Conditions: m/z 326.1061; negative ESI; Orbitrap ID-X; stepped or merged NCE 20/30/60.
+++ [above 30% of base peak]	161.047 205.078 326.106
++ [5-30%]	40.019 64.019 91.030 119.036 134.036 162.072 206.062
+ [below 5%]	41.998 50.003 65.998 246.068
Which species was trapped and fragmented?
[M-H]-
Q: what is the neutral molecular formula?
C16H14FN5O2
Candidate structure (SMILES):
CC(NC(=O)Cc1nnc(-c2cnccn2)o1)c1ccc(F)cc1
What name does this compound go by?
N-[1-(4-FLUOROPHENYL)ETHYL]-2-[5-(PYRAZIN-2-YL)-1,3,4-OXADIAZOL-2-YL]ACETAMIDE
